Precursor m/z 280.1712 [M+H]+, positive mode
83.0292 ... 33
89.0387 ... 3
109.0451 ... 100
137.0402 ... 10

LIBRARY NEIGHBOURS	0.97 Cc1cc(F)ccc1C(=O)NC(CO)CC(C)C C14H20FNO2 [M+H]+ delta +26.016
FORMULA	C16H22FNO2
SMILES	Cc1ccc(F)cc1C(=O)NCCC1CCOC(C)C1
INSTRUMENT	Bruker timsTOF Pro 2
COLLISION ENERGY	60 eV
CCS	169.1
